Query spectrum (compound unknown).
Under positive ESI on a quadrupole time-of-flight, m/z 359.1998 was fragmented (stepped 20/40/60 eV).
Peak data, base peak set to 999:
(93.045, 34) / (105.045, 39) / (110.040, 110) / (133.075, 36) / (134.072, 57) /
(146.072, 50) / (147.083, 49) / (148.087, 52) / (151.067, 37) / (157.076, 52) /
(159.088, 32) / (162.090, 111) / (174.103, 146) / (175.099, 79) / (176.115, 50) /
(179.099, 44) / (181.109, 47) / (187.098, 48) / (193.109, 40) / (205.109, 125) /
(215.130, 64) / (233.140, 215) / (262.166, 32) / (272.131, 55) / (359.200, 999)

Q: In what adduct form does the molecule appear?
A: [M+H]+
Q: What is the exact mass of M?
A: 358.1917
Q: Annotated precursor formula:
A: C18H24FN6O+
Q: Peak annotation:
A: 272.131 C14H15FN5+; 233.140 C12H17N4O+; 215.130 C12H15N4+; 205.109 C10H13N4O+; 174.103 C10H12N3+; 157.076 C10H9N2+; 134.072 C7H8N3+; 110.040 C6H5FN+
Q: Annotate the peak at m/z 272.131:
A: C14H15FN5+
Q: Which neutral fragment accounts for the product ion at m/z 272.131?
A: C4H9NO
Q: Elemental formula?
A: C18H23FN6O
Q: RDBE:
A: 10
Q: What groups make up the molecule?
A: amide, secondary amine, aniline nitrogen, pyridine, pyrrolidine, pyrimidine, aryl fluoride
Q: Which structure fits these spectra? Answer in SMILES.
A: C1(NCc2ncccc2F)CCN(c2nc(C(=O)NC)nc(C)c2C)C1
